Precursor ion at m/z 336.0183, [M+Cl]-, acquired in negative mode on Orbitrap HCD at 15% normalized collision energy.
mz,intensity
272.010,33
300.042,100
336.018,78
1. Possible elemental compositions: C17H7N3O3 (+0.5 ppm), C9H8F5N3O3 (+1.1 ppm), C12H10F3N3OS (-2.6 ppm), C11H13Cl2N5O (-2.7 ppm); 30 CHNOPSFCl formulas within 5 ppm
2. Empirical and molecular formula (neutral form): C11H13Cl2N5O
3. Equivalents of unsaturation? 7
4. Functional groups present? benzene ring, aryl chloride
5. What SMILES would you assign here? CCOc1c(Cl)cc(Cl)cc1CNc1nnnn1C
